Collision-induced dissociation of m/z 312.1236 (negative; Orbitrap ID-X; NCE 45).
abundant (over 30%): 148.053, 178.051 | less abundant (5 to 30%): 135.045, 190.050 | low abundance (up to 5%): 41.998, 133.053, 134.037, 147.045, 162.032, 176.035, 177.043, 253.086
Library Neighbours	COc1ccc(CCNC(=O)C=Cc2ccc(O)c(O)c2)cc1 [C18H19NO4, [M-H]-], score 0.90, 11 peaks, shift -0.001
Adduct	[M-H]-
Neutral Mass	313.1314
Formula	C18H19NO4
Diagnostic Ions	41.998 = cyanate
Class	Phenols / Methoxyphenols
Name	N-trans-Feruloyltyramine
Smiles	COc1cc(C=CC(=O)NCCc2ccc(O)cc2)ccc1O
